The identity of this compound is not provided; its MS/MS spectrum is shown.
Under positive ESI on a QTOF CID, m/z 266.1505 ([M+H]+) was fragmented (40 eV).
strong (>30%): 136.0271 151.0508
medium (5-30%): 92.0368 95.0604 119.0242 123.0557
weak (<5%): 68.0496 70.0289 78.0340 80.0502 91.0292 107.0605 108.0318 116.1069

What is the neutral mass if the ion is [M+H]+? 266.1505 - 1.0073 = 265.1432 Da.
Against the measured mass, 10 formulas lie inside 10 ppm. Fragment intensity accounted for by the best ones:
C13H19N3O3 +2.2 ppm, 99%
C8H20ClN7O +5.4 ppm, 43%
C11H16FN7 -7.2 ppm, 9%
C13H19N3O3 accounts for the largest share of fragment intensity and is selected (+2.2 ppm, RDBE 6).
Working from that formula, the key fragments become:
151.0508 C7H7N2O2+, loss of C6H13NO
136.0271 C6H4N2O2+, loss of C7H16NO
123.0557 C6H7N2O+, loss of C7H13NO2
119.0242 C6H3N2O+, loss of C7H17NO2
92.0368 C5H4N2+, loss of C8H16NO3
Substructure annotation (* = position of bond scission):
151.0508 *C(=O)Nc1cccnc1OC
136.0271 *Oc1ncccc1NC(*)=O
123.0557 *Nc1cccnc1OC
119.0242 *C(=O)Nc1cccnc1*
Name: 2-ethyl-N-(2-methoxypyridin-3-yl)morpholine-4-carboxamide; Formula: C13H19N3O3; SMILES: CCC1CN(C(=O)Nc2cccnc2OC)CCO1
